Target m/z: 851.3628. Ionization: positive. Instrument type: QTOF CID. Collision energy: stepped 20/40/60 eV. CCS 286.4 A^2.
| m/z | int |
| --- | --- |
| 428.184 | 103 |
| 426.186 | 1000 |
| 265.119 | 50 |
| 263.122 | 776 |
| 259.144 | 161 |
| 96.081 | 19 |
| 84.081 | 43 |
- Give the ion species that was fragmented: [2M+H]+
- Mass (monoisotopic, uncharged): 425.1773
- Proposed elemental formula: C23H27N3O3S
- Substructures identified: amide; tertiary amine; thioether; benzene ring; piperidine
- Compound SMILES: CSc1cccc(NC(=O)CN2CCCCC2C(=O)Nc2ccc3c(c2)CCO3)c1
